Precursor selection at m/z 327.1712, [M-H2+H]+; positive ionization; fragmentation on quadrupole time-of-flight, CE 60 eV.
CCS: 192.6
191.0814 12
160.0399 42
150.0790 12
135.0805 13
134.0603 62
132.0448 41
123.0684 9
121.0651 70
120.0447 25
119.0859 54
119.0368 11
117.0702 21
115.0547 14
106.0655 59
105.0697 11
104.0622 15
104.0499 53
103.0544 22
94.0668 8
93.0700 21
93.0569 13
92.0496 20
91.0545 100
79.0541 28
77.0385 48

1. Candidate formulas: C19H24N2O3 (+2.7 ppm), C17H21FN6 (-4.9 ppm), C12H21FN8O2 (+7.4 ppm), C12H29FN4OS2 (+8.8 ppm); 38 CHNOPSFCl formulas within 10 ppm
2. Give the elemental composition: C19H24N2O3
3. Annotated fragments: 134.0603 C8H8NO+; 106.0655 C7H8N+; 91.0545 C7H7+
4. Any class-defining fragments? 91.0545 = benzyl/tropylium; 77.0385 = phenyl
5. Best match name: N-[1-(2,5-dimethylphenyl)ethyl]-4-[(furan-2-yl)formamido]butanamide
6. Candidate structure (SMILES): c1c(C)ccc(C)c1C(C)NC(=O)CCCNC(=O)c1ccco1
